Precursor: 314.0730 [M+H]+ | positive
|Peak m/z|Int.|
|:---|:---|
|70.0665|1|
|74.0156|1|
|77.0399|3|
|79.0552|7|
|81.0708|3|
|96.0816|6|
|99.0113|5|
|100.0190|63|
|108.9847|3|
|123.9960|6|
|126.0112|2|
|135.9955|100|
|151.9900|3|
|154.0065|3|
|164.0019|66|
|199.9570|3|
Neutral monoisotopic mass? 313.0652. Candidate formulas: C13H16ClN3O2S (+1.8 ppm), C7H11F3N7O2P (-2.1 ppm), C11H9F6N3O (+2.4 ppm), C8H11ClF3N7O (-2.7 ppm), C14H14F2NO3P (-7.1 ppm); 64 CHNOPSFCl formulas within 10 ppm. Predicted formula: C13H16ClN3O2S. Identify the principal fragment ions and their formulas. 135.9955 C7H3ClN+; 100.0190 C7H2N+; 99.0113 C7HN+; 96.0816 C6H10N+; 81.0708 C6H9+; 79.0552 C6H7+. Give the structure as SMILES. N#Cc1ccc(S(=O)(=O)NCCC2CCCN2)c(Cl)c1. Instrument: Bruker timsTOF Pro 2. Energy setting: 60 eV. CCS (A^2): 173.4.
